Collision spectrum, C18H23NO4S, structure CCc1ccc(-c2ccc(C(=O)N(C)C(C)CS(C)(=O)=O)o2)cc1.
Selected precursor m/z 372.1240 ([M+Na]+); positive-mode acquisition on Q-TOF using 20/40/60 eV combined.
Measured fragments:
STRONG (>30%)	143.0858 [C11H11+], 270.1495 [C17H20NO2+], 372.1245 [C18H23NNaO4S+]
MEDIUM (5-30%)	128.0622 [C10H8+], 199.0757 [C13H11O2+]
